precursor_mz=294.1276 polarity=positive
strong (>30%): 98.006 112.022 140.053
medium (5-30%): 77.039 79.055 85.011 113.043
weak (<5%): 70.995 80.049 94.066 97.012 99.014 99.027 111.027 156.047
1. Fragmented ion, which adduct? [M+H]+
2. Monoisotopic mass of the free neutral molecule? 293.1198
3. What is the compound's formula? C14H19N3O2S
4. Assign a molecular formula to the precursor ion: C14H20N3O2S+
5. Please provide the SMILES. CC(C)(C)c1nc(Cn2c3c(sc2=O)CCCC3)no1
6. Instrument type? Bruker timsTOF Pro 2
7. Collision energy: 60 eV
